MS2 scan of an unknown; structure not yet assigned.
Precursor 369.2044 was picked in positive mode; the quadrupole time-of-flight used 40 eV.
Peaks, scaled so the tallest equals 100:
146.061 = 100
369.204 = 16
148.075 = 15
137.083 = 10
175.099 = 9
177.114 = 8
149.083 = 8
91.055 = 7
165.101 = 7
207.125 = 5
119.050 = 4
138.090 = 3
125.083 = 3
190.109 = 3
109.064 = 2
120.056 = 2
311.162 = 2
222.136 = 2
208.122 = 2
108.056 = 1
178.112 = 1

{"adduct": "[M+H]+", "neutral_mass": "368.1961", "precursor_ion": "C19H25N6O2+", "fragments": "148.075 C9H10NO+, 146.061 C9H8NO+, 137.083 C6H9N4+", "diagnostic_ions": "91.055 = benzyl/tropylium", "formula": "C19H24N6O2", "rdbe": "11", "groups": "methoxy; secondary amine; aniline nitrogen; nitrile; benzene ring; pyrrolidine; pyrimidine", "smiles": "CNc1nccc(N2CC(NCc3ccc(OC)c(C#N)c3)C(OC)C2)n1"}
